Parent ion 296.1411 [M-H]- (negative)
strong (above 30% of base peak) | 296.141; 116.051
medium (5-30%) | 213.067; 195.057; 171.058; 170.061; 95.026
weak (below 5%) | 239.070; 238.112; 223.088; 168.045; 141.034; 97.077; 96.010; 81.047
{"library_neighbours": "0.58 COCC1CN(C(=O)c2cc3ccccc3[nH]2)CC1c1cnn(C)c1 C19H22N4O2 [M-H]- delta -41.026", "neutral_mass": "297.1477", "formula": "C17H19N3O2", "precursor_ion": "C17H18N3O2-", "fragments": "170.061 C11H8NO-; 141.034 C10H5O-; 116.051 C8H6N-; 95.026 C4H3N2O-", "smiles": "C#Cc1cccc(NC(=O)CCc2nc(C(C)(C)C)no2)c1", "instrument": "Bruker timsTOF Pro 2", "collision_energy": "20/40/60 eV combined", "ccs": "184.3"}
